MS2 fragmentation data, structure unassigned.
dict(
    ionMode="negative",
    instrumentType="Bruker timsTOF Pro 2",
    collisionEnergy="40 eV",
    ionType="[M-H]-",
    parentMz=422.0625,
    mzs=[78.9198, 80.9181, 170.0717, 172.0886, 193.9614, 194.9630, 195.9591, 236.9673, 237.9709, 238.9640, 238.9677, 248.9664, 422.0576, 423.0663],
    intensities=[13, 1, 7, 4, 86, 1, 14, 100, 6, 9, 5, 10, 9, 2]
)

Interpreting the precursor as [M-H]- gives M = 422.0625 + 1.0073, i.e. 423.0698 Da.
Elemental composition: C20H18BrN5O, +0.7 ppm, RDBE 14.
My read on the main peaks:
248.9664 C10H6BrN2O-, loss of C10H11N3
236.9673 C9H6BrN2O-, loss of C11H11N3
193.9614 C8H5BrN-, loss of C12H12N4O
172.0886 C10H10N3-, loss of C10H7BrN2O
170.0717 C10H8N3-, loss of C10H9BrN2O
78.9198 Br-, loss of C20H17N5O; bromide
Formula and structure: C20H18BrN5O; O=C(c1cc2cc(Br)ccc2[nH]1)N1CCCC(c2nnc3ccccn23)C1
